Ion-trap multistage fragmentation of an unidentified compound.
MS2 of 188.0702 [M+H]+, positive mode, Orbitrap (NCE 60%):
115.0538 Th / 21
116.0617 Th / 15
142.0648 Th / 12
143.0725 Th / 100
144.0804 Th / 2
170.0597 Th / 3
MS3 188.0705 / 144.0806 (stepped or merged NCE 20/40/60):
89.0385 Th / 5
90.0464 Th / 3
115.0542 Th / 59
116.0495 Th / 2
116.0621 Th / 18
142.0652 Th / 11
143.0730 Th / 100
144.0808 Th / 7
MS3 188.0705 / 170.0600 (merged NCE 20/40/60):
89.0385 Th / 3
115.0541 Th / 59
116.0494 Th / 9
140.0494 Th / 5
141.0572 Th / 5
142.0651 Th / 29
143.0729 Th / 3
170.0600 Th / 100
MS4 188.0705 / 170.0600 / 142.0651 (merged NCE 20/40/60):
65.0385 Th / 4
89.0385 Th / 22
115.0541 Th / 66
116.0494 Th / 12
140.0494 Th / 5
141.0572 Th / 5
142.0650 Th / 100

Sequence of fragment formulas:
C11H10NO2+, minus CO2 gives C10H10N+
C11H10NO2+, minus H2O gives C11H8NO+, minus CO gives C10H8N+
{"formula": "C11H9NO2", "name": "2-(isoquinolin-4-yl)acetic acid", "smiles": "O=C(O)Cc1cncc2ccccc12"}
